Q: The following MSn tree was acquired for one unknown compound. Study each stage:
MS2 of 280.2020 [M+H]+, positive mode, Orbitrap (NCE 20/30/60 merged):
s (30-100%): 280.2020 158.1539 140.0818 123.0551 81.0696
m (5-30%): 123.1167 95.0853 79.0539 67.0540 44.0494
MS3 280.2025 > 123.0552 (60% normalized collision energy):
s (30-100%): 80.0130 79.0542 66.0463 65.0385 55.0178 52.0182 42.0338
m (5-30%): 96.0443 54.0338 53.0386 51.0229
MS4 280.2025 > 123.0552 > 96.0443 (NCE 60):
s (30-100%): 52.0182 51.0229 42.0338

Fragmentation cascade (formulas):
C15H26N3O2+ -(C9H19NO)-> C6H7N2O+ -(CHN)-> C5H6NO+
{"formula": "C15H25N3O2", "name": "6-{1-[(1-cyclohexyl-3-hydroxypropyl)amino]ethyl}-2,3-dihydropyridazin-3-one", "smiles": "O=c1ccc(C(C)NC(CCO)C2CCCCC2)n[nH]1"}
